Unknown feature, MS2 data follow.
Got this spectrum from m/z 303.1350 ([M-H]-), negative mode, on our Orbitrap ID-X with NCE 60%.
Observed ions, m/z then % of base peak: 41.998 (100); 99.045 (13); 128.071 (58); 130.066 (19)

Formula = C16H20N2O4
Smiles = Cc1cccc(C(=O)NCC(=O)NCC2(C(=O)O)CCC2)c1
